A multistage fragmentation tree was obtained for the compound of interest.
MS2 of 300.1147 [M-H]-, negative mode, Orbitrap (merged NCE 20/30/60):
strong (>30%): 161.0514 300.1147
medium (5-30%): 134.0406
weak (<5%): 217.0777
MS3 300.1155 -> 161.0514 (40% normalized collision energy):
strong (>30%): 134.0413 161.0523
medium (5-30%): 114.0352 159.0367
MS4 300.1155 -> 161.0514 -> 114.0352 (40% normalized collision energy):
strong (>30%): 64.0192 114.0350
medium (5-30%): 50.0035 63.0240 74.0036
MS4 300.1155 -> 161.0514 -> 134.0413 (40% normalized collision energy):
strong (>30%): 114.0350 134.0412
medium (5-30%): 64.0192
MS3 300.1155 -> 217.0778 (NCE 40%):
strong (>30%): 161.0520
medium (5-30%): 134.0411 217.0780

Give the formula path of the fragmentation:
C16H15FN3O2- -(C7H9NO2)-> C9H6FN2- -(CH2FN)-> C8H4N-
C16H15FN3O2- -(C7H9NO2)-> C9H6FN2- -(CHN)-> C8H5FN-
C16H15FN3O2- -(C4H5NO)-> C12H10FN2O-
formula: C16H16FN3O2
smiles: CC(C(=O)Nc1cnc2c(F)cccc2c1)C1CCC(=O)N1
